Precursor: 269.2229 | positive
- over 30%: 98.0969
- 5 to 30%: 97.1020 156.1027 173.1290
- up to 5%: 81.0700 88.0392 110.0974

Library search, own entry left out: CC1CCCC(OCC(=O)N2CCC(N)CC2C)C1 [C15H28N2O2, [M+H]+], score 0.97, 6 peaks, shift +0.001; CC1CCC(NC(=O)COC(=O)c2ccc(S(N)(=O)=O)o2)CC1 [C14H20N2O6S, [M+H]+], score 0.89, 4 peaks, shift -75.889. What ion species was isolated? [M+H]+. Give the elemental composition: C15H28N2O2. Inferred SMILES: CC1CCCCC1OCC(=O)N1CCC(N)CC1C. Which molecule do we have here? 1-(4-amino-2-methylpiperidin-1-yl)-2-[(2-methylcyclohexyl)oxy]ethan-1-one. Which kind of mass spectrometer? Bruker timsTOF Pro 2. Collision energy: 40 eV. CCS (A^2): 169.6.
